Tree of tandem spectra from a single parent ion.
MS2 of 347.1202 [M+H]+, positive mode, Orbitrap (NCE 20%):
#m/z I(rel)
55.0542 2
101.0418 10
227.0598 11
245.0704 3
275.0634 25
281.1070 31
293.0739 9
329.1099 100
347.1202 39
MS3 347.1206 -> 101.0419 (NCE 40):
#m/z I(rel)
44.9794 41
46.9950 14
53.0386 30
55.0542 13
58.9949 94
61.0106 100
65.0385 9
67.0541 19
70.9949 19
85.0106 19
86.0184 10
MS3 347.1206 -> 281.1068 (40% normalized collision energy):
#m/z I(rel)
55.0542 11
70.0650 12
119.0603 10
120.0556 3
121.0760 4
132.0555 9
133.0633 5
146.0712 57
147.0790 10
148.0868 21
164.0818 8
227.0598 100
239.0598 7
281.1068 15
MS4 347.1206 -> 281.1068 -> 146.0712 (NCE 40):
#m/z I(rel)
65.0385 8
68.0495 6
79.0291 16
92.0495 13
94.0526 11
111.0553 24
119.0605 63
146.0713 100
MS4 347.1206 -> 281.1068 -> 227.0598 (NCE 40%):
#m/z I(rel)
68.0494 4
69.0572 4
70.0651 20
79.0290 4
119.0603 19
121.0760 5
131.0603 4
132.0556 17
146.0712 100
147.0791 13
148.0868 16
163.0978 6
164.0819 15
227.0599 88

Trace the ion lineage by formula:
C13H23N4O3S2+ -(C8H14N4O3S)-> C5H9S+
C13H23N4O3S2+ -(CH6OS)-> C12H17N4O2S+ -(C4H9NO2S)-> C8H8N3+
C13H23N4O3S2+ -(CH6OS)-> C12H17N4O2S+ -(C4H6)-> C8H11N4O2S+
formula: C13H22N4O3S2
smiles: S(C)CC(C)(O)CNc1ccc(S(=O)(=O)NCC2CC2)nn1
name: N-(cyclopropylmethyl)-6-{[2-hydroxy-2-methyl-3-(methylsulfanyl)propyl]amino}pyridazine-3-sulfonamide
